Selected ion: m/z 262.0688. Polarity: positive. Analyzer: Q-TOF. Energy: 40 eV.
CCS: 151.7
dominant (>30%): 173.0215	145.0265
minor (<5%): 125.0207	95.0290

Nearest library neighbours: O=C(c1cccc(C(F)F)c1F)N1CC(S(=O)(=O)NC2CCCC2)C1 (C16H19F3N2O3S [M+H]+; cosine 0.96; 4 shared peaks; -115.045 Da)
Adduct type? [M+H]+
What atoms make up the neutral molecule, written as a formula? C11H10F3NO3
Q: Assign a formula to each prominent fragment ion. 173.0215 C8H4F3O+; 145.0265 C7H4F3+
Anyone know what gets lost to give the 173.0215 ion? C3H7NO2
Any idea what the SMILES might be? CC(NC(=O)c1cc(C(F)F)ccc1F)C(=O)O
